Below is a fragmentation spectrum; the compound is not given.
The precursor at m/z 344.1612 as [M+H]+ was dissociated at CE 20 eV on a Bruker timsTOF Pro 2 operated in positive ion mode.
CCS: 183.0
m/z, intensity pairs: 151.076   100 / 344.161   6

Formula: C18H21N3O4
Smiles: COc1cc(CN(C)C(=O)c2cc(=O)[nH]c(C3CC3)n2)cc(OC)c1
